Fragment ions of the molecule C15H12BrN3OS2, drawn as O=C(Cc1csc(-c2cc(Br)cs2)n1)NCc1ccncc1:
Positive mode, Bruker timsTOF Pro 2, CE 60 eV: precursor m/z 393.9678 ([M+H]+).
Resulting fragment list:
# 30-100%
70.9955	80.0496 [C5H6N+]	92.0497 [C6H6N+]	107.0607 [C6H7N2+]	108.0683 [C6H8N2+]
# 5-30%
79.0411 [C5H5N+]	93.0581 [C6H7N+]	135.0556 [C7H7N2O+]
CCS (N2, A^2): 183.3
